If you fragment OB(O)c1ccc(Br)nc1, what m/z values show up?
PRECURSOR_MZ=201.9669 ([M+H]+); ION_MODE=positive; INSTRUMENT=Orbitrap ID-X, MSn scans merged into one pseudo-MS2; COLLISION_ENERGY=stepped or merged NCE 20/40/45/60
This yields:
45.014 (18), 51.023 (6), 52.018 (6), 78.034 (29), 122.041 (59), 183.957 (100), 201.967 (59)
